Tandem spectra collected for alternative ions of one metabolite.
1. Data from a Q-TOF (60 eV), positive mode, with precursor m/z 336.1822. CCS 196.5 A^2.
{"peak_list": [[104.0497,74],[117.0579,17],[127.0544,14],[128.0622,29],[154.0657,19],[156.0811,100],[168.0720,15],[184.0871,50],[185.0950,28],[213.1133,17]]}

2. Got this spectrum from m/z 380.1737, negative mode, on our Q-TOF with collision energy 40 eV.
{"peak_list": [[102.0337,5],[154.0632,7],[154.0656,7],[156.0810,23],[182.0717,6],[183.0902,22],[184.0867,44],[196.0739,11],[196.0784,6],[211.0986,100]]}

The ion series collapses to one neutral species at 335.1749 from 336.1822 as [M+H]+; 335.1755 from 380.1737 as [M+HCOO]-.
Q: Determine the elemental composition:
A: C19H21N5O
Q: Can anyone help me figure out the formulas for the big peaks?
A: from the [M+H]+ precursor, 213.1133 C12H13N4+; 184.0871 C11H10N3+; 104.0497 C7H6N+
Q: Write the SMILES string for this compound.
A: O=C(NC1CC=CCC1)N1CCc2nnc(-c3ccncc3)cc2C1
